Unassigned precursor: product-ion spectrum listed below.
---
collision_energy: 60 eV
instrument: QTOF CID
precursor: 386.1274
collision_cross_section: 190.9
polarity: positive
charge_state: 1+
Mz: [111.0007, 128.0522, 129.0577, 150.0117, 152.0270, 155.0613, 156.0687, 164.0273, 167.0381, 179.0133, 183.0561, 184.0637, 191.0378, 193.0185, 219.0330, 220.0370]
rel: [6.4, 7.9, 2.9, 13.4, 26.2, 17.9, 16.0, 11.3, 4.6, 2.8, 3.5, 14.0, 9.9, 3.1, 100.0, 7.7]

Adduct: [M+H]+
Formula: C20H20ClN3O3
Smiles: Cc1ccc(C2COCCN2C(=O)c2cnn(-c3ccccc3Cl)c2C)o1
